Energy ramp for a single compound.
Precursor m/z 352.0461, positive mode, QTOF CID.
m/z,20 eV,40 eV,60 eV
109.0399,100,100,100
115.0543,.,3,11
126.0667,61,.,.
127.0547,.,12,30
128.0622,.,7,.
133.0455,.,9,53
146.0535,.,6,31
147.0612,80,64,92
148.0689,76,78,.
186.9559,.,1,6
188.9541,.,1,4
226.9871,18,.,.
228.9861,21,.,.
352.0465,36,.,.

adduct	[M+H]+
formula	C15H15BrFN3O
smiles	Cc1cc(C(=O)NC2CC(c3ccc(F)c(Br)c3)C2)[nH]n1
